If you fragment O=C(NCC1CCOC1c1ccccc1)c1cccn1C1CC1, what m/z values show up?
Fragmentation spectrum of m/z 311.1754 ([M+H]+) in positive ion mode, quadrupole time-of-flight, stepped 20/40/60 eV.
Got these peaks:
major, >30%:
134.0609, 106.0659
moderate, 5-30%:
79.0545, 77.0387, 163.0874
minor, <5%:
128.0627, 78.0342
